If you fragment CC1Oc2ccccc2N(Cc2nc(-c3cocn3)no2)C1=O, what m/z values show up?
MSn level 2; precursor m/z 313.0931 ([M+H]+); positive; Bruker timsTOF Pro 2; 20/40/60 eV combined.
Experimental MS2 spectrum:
MAJOR (>30%) | 120.045 [C7H6NO+] 148.076 [C9H10NO+] 176.071 [C10H10NO2+]
MODERATE (5-30%) | 77.039 [C6H5+] 93.034 [C6H5O+] 95.025 103.055 [C8H7+] 125.046 131.050 [C9H7O+] 133.051 150.030 [C6H4N3O2+] 204.065 313.094 [C15H13N4O4+]
MINOR (<5%) | 109.045 130.065 [C9H8N+] 136.076 [C8H10NO+]
